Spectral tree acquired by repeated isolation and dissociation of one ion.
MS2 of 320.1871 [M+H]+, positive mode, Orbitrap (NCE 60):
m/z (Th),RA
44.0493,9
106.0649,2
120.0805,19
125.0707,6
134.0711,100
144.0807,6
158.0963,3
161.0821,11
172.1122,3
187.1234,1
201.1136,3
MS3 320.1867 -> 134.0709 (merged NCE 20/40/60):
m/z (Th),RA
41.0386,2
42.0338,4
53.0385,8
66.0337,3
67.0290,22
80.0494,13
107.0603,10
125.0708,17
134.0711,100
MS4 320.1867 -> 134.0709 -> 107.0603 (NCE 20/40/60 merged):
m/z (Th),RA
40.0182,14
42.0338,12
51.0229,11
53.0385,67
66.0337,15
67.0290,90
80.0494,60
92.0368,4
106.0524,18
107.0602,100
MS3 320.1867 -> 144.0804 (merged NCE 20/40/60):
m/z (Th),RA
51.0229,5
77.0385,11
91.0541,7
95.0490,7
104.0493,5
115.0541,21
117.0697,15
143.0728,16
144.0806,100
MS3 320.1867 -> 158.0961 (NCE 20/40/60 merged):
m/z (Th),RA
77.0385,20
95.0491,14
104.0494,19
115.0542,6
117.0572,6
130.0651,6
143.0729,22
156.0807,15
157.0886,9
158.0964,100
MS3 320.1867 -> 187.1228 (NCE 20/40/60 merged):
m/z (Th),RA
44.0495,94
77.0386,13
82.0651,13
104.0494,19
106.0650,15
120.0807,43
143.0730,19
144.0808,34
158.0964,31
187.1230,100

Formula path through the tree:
C19H22N5+ -(C12H14N2)-> C7H8N3+ -(CHN)-> C6H7N2+
C19H22N5+ -(C7H7N3)-> C12H15N2+
Formula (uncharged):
C19H21N5
Putative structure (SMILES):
Cc1cc(N2CCN(c3nccc4ccccc34)CC2)nc(C)n1
